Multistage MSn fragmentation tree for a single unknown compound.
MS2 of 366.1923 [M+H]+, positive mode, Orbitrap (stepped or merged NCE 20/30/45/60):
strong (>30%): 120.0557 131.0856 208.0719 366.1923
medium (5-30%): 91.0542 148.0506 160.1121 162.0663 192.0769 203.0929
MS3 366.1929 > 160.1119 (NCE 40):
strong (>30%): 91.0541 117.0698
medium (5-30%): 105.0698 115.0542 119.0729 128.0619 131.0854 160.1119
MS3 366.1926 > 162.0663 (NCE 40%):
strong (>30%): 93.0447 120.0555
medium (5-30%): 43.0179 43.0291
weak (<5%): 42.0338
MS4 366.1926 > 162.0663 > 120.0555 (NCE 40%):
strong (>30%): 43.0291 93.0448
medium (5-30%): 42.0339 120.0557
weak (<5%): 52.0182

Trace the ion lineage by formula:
C20H24N5O2+ -(C9H10N4O2)-> C11H14N+
C20H24N5O2+ -(C12H16N2O)-> C8H8N3O+ -(C2H2O)-> C6H6N3+
1. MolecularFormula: C20H23N5O2
2. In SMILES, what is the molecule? NCC1CN(C(=O)c2nc(-c3cnn(C)c3)oc2C)CC1c1ccccc1
